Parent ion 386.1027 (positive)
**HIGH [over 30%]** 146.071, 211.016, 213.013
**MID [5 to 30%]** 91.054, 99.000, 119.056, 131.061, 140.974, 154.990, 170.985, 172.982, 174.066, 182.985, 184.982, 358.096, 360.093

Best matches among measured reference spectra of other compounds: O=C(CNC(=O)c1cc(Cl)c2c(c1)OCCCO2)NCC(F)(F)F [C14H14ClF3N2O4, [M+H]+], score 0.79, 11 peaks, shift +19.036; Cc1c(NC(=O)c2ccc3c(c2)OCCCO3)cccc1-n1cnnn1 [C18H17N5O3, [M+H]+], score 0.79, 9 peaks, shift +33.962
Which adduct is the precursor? [M+H]+
Neutral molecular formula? C18H16ClN5O3
Translate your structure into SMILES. Cc1c(NC(=O)c2cc(Cl)c3c(c2)OCCCO3)cccc1-n1cnnn1
Instrument: Bruker timsTOF Pro 2
Which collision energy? 20/40/60 eV combined
Collision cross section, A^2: 205.1
